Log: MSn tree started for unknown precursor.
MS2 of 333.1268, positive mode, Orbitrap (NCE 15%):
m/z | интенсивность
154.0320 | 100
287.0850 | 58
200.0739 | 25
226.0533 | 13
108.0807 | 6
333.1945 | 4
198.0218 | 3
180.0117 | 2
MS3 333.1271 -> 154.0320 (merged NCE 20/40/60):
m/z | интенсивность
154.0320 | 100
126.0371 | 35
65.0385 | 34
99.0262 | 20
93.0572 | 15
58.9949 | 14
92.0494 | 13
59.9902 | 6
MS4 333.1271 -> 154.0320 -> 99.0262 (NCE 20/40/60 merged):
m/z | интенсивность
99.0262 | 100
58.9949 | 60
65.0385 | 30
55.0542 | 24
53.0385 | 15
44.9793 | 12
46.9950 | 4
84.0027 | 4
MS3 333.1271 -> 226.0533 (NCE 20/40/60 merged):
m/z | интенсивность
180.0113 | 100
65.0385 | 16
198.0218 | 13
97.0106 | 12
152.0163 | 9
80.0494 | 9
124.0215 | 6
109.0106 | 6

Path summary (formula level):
C17H21N2O3S+ -(C10H13NO2)-> C7H8NOS+ -(C2HNO)-> C5H7S+
C17H21N2O3S+ -(C7H9N)-> C10H12NO3S+
What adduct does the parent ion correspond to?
[M+H]+
Empirical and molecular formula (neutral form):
C17H20N2O3S
Deduced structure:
CCOC(=O)c1c(NC(=O)Nc2ccccc2C)sc(C)c1C
